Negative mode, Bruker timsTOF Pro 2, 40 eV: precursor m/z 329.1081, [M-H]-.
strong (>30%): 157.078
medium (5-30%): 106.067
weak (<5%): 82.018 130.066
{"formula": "C16H18N4O2S", "rdbe": "10", "smiles": "Cc1cccc(-n2ccnc2S(=O)(=O)CCCc2cn[nH]c2)c1"}
